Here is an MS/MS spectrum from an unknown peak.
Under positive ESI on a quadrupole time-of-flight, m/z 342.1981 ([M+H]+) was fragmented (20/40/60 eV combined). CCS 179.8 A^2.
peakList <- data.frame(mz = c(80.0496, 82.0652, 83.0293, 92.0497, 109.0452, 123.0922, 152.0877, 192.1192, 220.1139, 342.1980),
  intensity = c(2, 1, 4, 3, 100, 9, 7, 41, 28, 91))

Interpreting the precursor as [M+H]+ gives M = 342.1981 - 1.0073, i.e. 341.1908 Da.
Mass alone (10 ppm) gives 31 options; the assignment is C20H24FN3O, error +1.4 ppm, RDBE 10.
Sub-formulas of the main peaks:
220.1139 C13H15FNO+, loss of C7H10N2
192.1192 C12H15FN+, loss of C8H10N2O
152.0877 C9H11FN+, loss of C11H14N2O
123.0922 C7H11N2+, loss of C13H14FNO
109.0452 C7H6F+, loss of C13H19N3O; fluorobenzyl
Fragments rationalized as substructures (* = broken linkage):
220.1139 *C(=O)C1CCCN(Cc2cccc(F)c2)C1
192.1192 *C1CCCN(Cc2cccc(F)c2)C1
123.0922 *N(C)Cc1ccccn1
109.0452 *Cc1cccc(F)c1
Identified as CN(Cc1ccccn1)C(=O)C1CCCN(Cc2cccc(F)c2)C1 (molecular formula C20H24FN3O).
